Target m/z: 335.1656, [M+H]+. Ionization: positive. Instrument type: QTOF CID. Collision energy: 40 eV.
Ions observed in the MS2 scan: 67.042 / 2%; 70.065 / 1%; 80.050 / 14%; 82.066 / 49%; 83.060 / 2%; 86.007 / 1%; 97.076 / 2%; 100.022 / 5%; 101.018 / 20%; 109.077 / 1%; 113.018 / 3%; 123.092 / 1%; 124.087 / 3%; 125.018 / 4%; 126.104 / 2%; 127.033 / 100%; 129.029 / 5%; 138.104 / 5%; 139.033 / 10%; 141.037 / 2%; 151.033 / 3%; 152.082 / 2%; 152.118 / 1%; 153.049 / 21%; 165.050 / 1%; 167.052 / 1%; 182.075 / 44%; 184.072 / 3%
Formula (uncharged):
C15H22N6OS
Proposed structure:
Cc1nn(C)c(C)c1NC(=O)CN1CCN(c2nccs2)CC1
